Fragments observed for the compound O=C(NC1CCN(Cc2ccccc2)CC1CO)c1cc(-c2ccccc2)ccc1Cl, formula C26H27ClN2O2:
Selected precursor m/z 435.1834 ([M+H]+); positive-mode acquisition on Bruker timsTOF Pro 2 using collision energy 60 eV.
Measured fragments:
large [> 30 %] | 91.0545
medium [5–30 %] | 215.0260 / 152.0625
small [≤ 5 %] | 65.0382
